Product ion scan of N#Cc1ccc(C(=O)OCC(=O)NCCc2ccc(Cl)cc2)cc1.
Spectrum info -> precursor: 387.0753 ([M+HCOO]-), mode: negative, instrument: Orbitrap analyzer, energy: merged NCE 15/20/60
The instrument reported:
30-100%: [102.0343 [C7H4N-] 146.0241 [C8H4NO2-] 341.0697 [C18H14ClN2O3-]]
5-30%: [44.9977 [CHO2-]]
0-5%: [160.0398 [C9H6NO2-] 203.0456 [C10H7N2O3-] 238.0272 [C11H9ClNO3-]]
